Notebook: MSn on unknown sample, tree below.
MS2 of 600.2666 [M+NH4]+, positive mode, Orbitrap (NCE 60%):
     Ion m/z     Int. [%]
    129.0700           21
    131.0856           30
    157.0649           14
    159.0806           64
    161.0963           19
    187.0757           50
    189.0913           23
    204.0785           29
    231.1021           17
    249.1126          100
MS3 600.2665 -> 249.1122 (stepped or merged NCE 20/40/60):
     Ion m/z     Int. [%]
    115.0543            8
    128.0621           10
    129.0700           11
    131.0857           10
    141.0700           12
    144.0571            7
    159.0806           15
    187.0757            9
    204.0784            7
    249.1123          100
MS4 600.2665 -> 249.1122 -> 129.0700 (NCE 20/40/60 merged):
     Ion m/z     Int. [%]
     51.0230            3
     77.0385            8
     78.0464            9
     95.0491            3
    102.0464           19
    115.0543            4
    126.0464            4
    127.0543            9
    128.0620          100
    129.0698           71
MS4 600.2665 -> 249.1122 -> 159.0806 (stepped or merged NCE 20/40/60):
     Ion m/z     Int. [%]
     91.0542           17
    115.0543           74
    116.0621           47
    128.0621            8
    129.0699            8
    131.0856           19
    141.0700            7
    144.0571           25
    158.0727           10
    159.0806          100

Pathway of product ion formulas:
C28H42NO13+ -(C14H25NO9)-> C14H17O4+ -(C3H6O3)-> C11H11O+
- Which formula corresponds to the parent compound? C28H38O13
- Structural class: Lignans, neolignans and related compounds > Lignan glycosides
- Inferred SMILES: C(OC1OC(CO)C(O)C(O)C1O)C1Cc2cc(OC)c(O)c(OC)c2C(c2cc(OC)c(O)c(OC)c2)C1CO
